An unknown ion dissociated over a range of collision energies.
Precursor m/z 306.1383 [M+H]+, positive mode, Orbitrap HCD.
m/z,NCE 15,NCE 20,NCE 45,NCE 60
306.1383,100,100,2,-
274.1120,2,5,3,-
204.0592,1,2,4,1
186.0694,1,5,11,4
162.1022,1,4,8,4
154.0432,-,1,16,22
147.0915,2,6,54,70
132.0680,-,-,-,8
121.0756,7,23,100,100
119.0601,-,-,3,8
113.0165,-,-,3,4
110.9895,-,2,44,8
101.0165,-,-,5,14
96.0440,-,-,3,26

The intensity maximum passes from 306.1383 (C14H20N5OS+) at low energy to 121.0756 (C7H9N2+) at high energy.
Q: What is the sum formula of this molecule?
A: C14H19N5OS
Q: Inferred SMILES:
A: COCCc1nsc(N2CCN(c3ccccn3)CC2)n1
